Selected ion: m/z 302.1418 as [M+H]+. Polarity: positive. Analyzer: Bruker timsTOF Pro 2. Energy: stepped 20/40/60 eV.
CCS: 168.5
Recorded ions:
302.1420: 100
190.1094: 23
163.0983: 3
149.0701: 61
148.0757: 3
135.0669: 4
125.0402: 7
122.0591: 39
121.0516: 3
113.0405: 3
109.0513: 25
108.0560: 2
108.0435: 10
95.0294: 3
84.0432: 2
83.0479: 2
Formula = C15H16FN5O
Smiles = Cc1cc(NCC(C)Oc2cccc(F)c2)n2ncnc2n1
